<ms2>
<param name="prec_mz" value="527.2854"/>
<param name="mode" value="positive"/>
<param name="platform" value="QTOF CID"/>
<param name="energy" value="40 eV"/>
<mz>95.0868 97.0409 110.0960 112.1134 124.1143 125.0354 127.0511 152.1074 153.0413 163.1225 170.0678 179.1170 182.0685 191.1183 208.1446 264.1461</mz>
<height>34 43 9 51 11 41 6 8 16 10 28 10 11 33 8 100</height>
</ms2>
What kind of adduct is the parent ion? [2M+H]+
Neutral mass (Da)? 263.1382
What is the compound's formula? C12H17N5O2
What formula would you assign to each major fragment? 264.1461 C12H18N5O2+; 112.1134 C7H14N+; 95.0868 C7H11+
Structure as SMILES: n1nc(C(=O)NCC2(C3CC3)CC2)cn1CC(N)=O
